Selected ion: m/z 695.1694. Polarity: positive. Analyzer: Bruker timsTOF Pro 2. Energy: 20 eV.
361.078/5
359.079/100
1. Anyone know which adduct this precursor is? [2M+Na]+
2. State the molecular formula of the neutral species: C14H16N4O4S
